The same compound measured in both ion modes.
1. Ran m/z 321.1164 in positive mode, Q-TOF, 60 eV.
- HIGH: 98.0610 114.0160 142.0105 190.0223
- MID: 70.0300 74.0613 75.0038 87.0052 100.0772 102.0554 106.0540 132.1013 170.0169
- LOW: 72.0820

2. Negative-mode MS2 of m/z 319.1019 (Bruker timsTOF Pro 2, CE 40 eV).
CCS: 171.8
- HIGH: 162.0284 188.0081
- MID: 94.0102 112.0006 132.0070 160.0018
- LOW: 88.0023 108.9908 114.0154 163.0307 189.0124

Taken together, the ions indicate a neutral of 320.1091 from 321.1164 as [M+H]+, 320.1092 from 319.1019 as [M-H]-.
Molecular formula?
C12H15F3N4O3
Fragment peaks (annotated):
from the [M+H]+ precursor, 190.0223 C6H3F3N3O+, 132.1013 C6H14NO2+, 100.0772 C5H10NO+, 98.0610 C5H8NO+, 74.0613 C3H8NO+
Identity:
2-(methoxymethyl)-N-[6-(trifluoromethyl)pyridazin-3-yl]morpholine-4-carboxamide
In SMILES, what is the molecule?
FC(F)(F)c1ccc(NC(=O)N2CCOC(COC)C2)nn1
